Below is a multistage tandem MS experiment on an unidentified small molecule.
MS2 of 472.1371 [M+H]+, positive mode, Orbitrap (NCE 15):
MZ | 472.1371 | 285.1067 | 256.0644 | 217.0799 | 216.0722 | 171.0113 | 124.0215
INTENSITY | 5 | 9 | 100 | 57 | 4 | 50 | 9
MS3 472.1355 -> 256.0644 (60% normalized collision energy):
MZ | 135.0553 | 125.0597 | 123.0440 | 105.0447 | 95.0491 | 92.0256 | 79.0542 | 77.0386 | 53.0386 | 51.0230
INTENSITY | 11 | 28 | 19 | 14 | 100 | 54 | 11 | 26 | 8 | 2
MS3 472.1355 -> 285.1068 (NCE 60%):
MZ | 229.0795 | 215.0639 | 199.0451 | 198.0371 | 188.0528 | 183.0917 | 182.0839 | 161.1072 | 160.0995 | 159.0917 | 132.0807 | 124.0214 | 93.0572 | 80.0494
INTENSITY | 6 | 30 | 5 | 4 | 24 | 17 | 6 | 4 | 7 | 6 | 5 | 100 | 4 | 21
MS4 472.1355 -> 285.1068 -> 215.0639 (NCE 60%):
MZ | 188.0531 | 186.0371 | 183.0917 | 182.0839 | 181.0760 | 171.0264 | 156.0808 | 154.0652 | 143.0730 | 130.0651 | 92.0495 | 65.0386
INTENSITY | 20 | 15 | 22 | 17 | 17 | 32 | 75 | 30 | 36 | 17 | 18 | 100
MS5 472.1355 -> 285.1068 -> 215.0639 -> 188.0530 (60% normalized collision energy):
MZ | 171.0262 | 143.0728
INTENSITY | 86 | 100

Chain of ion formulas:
C23H26N3O4S2+ -(C12H12N2S)-> C11H14NO4S+
C23H26N3O4S2+ -(C7H9NO3S)-> C16H17N2OS+ -(C4H6O)-> C12H11N2S+ -(CHN)-> C11H10NS+
Question: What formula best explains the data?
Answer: C23H25N3O4S2
Question: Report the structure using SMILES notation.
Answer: COc1ccc(S(=O)(=O)NCCCC(=O)Nc2ccc(Sc3ccc(N)cc3)cc2)cc1
Question: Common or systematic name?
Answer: BI-6C9
